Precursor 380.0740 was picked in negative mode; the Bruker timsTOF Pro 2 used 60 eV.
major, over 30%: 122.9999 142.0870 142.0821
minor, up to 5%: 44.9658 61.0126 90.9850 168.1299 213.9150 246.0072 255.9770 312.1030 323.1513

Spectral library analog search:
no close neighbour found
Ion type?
[M-H]-
Q: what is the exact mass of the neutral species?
381.0817
Candidate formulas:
C16H19N3O4S2 (-1.1 ppm), C15H17FN5O2PS (-3.1 ppm), C9H16F5N7S2 (-4.2 ppm), C18H17F2NO4S (-8.8 ppm); 149 CHNOPSFCl formulas within 10 ppm
Which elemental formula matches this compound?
C16H19N3O4S2
SMILES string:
CC1CCC(C(=O)O)CN1C(=O)CSCc1cc(=O)n2ccsc2n1
